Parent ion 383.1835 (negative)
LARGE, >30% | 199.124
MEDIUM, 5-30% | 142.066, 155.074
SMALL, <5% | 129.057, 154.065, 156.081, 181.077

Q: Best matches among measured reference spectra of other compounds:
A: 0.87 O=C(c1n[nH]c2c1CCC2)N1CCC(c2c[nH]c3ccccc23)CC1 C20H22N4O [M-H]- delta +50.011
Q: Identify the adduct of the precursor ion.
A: [M+HCOO]-
Q: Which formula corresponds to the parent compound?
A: C18H22N6O
Q: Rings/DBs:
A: 11
Q: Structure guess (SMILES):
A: c12ccccc1[nH]cc2C1CCN(C(=O)NCc2ncn(C)n2)CC1
Q: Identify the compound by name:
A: 4-(1H-indol-3-yl)-N-[(1-methyl-1H-1,2,4-triazol-3-yl)methyl]piperidine-1-carboxamide
Q: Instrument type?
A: Bruker timsTOF Pro 2
Q: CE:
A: 60 eV
Q: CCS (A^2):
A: 189.6
